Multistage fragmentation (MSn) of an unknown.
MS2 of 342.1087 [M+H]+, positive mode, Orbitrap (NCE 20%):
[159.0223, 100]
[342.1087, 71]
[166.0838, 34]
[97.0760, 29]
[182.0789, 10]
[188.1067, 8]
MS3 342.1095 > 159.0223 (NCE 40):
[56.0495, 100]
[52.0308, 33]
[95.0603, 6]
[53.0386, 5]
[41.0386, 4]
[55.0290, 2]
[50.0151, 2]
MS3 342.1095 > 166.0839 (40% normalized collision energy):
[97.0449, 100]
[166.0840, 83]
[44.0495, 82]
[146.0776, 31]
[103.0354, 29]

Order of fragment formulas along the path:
C12H19F3N3O3S+ -(C7H12F3NO)-> C5H7N2O2S+
C12H19F3N3O3S+ -(C5H8N2O3S)-> C7H11F3N+
Question: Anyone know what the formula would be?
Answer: C12H18F3N3O3S
Question: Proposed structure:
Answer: Cc1c(S(=O)(=O)N2CCCC(O)(C(F)(F)F)CC2)cnn1C
